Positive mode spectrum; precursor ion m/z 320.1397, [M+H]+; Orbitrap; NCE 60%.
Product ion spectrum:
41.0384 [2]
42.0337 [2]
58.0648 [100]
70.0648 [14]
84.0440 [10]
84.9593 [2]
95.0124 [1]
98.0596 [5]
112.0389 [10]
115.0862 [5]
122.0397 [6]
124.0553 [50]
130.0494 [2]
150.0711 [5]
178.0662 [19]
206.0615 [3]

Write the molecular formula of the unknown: C16H18FN3O3
Structure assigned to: N-[2-(azetidin-1-yl)-2-oxoethyl]-1-(4-fluorophenyl)-5-oxopyrrolidine-3-carboxamide
Output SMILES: O=C(NCC(=O)N1CCC1)C1CC(=O)N(c2ccc(F)cc2)C1
